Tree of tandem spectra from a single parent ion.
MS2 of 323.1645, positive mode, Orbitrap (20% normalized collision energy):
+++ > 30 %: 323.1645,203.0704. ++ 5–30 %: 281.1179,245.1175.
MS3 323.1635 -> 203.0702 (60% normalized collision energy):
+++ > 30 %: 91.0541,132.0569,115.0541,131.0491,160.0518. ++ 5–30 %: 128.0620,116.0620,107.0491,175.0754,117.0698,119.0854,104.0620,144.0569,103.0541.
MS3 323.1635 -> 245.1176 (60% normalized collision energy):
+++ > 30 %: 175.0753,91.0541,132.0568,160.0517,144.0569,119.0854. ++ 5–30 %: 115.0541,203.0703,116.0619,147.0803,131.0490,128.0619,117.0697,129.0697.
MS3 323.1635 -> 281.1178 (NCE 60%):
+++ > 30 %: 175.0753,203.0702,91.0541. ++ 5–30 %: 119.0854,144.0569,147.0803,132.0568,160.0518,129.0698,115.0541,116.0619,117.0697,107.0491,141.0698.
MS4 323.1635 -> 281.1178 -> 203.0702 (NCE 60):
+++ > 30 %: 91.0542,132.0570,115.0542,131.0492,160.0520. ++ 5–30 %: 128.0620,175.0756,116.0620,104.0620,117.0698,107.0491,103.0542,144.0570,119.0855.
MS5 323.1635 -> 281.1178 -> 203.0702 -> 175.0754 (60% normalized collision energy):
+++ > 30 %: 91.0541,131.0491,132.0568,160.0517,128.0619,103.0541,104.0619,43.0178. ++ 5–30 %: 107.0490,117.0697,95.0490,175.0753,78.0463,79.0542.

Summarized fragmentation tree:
C21H23O3+ -(C9H12)-> C12H11O3+
C21H23O3+ -(C6H6)-> C15H17O3+
C21H23O3+ -(C3H6)-> C18H17O3+ -(C6H6)-> C12H11O3+ -(CO)-> C11H11O2+
Ionized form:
[M+H]+
What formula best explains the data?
C21H22O3
Proposed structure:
Cc1c(Cc2ccccc2)c(=O)oc2c(C)c(OC(C)C)ccc12
Compound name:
3-benzyl-7-isopropoxy-4,8-dimethyl-2H-chromen-2-one
